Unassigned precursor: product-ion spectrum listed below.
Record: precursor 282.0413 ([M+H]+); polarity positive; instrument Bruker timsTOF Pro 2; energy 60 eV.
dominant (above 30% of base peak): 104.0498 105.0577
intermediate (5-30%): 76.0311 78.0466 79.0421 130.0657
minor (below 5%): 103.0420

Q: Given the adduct [M+H]+, what is the neutral mass? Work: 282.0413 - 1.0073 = 281.0340 Da.
A 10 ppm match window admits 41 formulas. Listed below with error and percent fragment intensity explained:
C10H8ClF4N3 -0.9 ppm, 100%
C12H8FNO6 +1.6 ppm, 100%
C10H10F3NO3S +2.4 ppm, 100%
C16H11NS2 +2.6 ppm, 100%
C15H7NO5 +5.7 ppm, 100%
The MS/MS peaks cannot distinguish C10H10F3NO3S from C16H11NS2. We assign C10H10F3NO3S (+2.4 ppm error, RDBE 5).
Interpretation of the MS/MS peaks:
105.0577 C7H7N+, loss of C3H4F3O3S
104.0498 C7H6N+, loss of C3H5F3O3S
103.0420 C7H5N+, loss of C3H6F3O3S
78.0466 C6H6+, loss of C4H5F3NO3S
76.0311 C6H4+, loss of C4H7F3NO3S
Substructure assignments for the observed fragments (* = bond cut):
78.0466 *c1ccc(*)cc1
76.0311 *c1ccc(*)cc1
ID: O=S(=O)(c1ccc(N2CC(O)C2)cc1)C(F)(F)F  FORMULA: C10H10F3NO3S
